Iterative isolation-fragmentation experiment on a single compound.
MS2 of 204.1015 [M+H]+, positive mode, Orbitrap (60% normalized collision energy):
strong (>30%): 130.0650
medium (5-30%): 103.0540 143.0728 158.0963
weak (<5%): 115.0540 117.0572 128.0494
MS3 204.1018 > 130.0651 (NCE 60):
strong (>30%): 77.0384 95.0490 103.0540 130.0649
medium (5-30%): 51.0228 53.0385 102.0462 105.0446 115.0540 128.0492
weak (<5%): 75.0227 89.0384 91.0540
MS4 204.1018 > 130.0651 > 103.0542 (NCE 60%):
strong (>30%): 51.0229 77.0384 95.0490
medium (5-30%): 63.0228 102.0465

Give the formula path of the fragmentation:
C12H14NO2+ -(C3H6O2)-> C9H8N+ -(CHN)-> C8H7+
Question: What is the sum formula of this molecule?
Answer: C12H13NO2
Question: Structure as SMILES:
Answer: CCn1cc(CC(=O)O)c2ccccc21
